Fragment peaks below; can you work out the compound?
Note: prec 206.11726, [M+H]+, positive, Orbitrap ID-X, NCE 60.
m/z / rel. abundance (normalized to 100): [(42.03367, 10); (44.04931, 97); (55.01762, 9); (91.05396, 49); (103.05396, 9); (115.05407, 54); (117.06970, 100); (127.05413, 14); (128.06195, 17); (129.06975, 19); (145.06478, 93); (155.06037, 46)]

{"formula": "C12H15NO2", "smiles": "CN1CC(C(=O)O)C(c2ccccc2)C1"}
